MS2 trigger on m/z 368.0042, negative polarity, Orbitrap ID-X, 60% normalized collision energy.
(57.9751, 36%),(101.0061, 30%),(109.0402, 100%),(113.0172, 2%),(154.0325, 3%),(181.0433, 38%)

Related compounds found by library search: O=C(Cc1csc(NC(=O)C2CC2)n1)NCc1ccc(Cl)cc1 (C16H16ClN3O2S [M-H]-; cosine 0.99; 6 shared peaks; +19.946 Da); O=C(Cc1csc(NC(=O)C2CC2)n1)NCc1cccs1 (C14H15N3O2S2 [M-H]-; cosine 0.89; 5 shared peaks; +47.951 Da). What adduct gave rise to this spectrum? [M-H]-. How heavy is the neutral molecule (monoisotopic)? 369.0106. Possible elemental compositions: C17H6F2N3O3P (0.0 ppm), C12H14Cl2FN3O3S (-0.6 ppm), C9H17ClFNO7S2 (-1.1 ppm), C15H13Cl2N3O2S (+2.5 ppm); 82 CHNOPSFCl formulas within 5 ppm. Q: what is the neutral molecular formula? C15H13Cl2N3O2S. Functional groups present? amide; benzene ring; thiazole; aryl chloride. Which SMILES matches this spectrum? c1(NC(=O)C2CC2)nc(CC(=O)Nc2ccc(Cl)c(Cl)c2)cs1.
